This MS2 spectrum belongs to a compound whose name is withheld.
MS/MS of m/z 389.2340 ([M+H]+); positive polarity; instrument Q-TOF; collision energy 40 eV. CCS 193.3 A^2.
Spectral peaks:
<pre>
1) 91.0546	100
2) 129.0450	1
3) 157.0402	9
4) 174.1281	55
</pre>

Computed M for [M+H]+: 389.2340 - 1.0073 = 388.2267
There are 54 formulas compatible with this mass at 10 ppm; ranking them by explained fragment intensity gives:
C24H28N4O +1.1 ppm, 100%
C21H29FN4O2 -1.9 ppm, 100%
C17H25FN10 +5.0 ppm, 100%
Equal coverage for C24H28N4O and C17H25FN10 in the MS/MS; the formula we report is C24H28N4O (+1.1 ppm, RDBE 13).
Observed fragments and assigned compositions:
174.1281 C12H16N+, loss of C12H13N3O
157.0402 C9H5N2O+, loss of C15H24N2
91.0546 C7H7+, loss of C17H22N4O; benzyl/tropylium
Fragment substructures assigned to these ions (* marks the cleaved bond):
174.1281 *C1CCN(Cc2ccccc2)CC1
157.0402 *C(=O)c1cccc2nccnc12
91.0546 *Cc1ccccc1
Everything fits N-(1-benzylpiperidin-4-yl)-N-propylquinoxaline-5-carboxamide, C24H28N4O, SMILES c1ccc(C(=O)N(CCC)C2CCN(Cc3ccccc3)CC2)c2nccnc12.
